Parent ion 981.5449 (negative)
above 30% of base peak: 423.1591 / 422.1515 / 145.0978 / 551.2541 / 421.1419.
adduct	[M+HCOO]-
neutral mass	936.5473
formula	C52H72N8O8
precursor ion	C53H73N8O10-
fragments	145.0978 C6H13N2O2-
rdbe	21
smiles	CN(C)CCNC(=O)COc1c2cccc1Cc1cccc(c1OCC(=O)NCCN(C)C)Cc1cccc(c1OCC(=O)NCCN(C)C)Cc1cccc(c1OCC(=O)NCCN(C)C)C2
instrument	Orbitrap ID-X
collision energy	60% (normalized)
